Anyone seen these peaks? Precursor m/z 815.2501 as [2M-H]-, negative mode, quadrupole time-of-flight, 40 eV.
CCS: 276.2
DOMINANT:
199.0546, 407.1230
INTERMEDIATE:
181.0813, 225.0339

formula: C18H24N4O3S2
smiles: CCC1CCc2nc(NC(=O)NCc3ccc(S(N)(=O)=O)cc3C)sc2C1
